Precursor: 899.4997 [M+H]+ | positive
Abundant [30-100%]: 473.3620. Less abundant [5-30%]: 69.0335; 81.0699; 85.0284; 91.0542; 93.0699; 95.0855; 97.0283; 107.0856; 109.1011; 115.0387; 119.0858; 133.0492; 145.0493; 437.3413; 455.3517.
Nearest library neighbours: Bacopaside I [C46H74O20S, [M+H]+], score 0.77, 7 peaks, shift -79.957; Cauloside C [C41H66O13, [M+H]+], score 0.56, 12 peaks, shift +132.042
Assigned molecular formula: C46H74O17
Main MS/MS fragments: 473.3620 C30H49O4+, 455.3517 C30H47O3+, 437.3413 C30H45O2+, 133.0492 C5H9O4+, 107.0856 C8H11+, 97.0283 C5H5O2+, 85.0284 C4H5O2+, 69.0335 C4H5O+
Likely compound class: Prenol lipids
Pathway/superclass/class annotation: Terpenoids > Triterpenoids
Best-matching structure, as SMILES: CC(C)=CC1COC23CC4(CO2)C(CCC2C5(C)CCC(OC6OCC(O)C(OC7OC(CO)C(O)C(O)C7O)C6OC6OC(CO)C(O)C6O)C(C)(C)C5CCC24C)C3C1(C)O
What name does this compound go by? Bacopasaponin C
Instrument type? Orbitrap ID-X
CE: stepped or merged NCE 15/20/60
